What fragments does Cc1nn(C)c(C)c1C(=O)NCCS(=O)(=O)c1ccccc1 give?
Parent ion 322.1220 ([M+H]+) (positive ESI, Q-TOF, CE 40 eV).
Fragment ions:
strong (>30%): 111.0919 137.0714
medium (5-30%): 77.0387 110.0841 124.0998 141.0010 152.0829 166.0978
